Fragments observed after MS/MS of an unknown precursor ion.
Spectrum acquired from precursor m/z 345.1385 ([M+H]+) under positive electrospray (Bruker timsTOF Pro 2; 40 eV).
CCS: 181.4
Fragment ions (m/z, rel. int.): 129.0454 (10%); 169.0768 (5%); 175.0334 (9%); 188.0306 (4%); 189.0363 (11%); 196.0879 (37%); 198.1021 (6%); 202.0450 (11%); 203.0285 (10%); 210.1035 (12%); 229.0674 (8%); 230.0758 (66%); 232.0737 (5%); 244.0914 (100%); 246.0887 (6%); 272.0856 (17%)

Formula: C17H20N4O2S
Smiles: O=C(CSc1nc2ccccc2nc1N1CCCC1)N1CCCO1
